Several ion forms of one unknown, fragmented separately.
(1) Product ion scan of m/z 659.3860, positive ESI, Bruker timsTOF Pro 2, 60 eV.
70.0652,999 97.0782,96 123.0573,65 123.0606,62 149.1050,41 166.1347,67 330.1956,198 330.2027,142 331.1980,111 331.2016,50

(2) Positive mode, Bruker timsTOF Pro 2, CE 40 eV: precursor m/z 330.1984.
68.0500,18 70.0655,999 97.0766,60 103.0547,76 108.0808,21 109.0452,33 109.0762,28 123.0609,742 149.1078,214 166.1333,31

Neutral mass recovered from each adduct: 329.1894 from 659.3860 as [2M+H]+, 329.1911 from 330.1984 as [M+H]+.
{"formula": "C19H24FN3O", "fragments": "from the [2M+H]+ precursor, 123.0606 C8H8F+; 70.0652 C4H8N+", "smiles": "Cc1n[nH]c(C)c1C1CCCN1C(=O)CC(C)c1ccc(F)cc1", "name": "1-[2-(3,5-dimethyl-1H-pyrazol-4-yl)pyrrolidin-1-yl]-3-(4-fluorophenyl)butan-1-one"}
